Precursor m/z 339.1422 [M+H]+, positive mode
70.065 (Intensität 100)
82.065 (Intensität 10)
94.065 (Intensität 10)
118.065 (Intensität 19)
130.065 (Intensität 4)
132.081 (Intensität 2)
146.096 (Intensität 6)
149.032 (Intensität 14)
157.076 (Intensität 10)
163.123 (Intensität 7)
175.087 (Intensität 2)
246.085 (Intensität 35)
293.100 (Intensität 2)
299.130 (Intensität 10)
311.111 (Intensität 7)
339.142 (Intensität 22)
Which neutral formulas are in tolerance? C14H22N6S2 (+0.6 ppm), C16H17F3N4O (-1.5 ppm), C12H23ClN4O5 (-2.3 ppm); 30 CHNOPSFCl formulas within 5 ppm
Best-fit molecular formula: C16H17F3N4O
What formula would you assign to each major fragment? 246.085 C10H11F3N3O+, 149.032 C5H4F3N2+, 118.065 C8H8N+, 94.065 C6H8N+, 70.065 C4H8N+
SMILES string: O=C(Cn1ccc(C(F)(F)F)n1)N1CCC(Nc2ccccc2)C1
MS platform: Orbitrap ID-X
Collision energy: 30% (normalized)
